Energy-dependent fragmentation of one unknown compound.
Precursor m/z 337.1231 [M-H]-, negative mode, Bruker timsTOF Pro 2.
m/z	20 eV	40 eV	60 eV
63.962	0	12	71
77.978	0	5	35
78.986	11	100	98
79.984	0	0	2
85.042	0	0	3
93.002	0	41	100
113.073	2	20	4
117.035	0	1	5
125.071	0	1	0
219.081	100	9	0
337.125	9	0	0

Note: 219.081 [C8H15N2O3S-] is the top peak at low CE, replaced by 93.002 [C2H5O2S-] once the energy is high.
fragments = 219.081 C8H15N2O3S-, 113.073 C5H9N2O-, 93.002 C2H5O2S-, 78.986 CH3O2S-, 77.978 CH2O2S-, 63.962 O2S-
formula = C16H22N2O4S
smiles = N1(C(=O)Cc2ccccc2)CCCC1C(=O)NCCS(C)(=O)=O
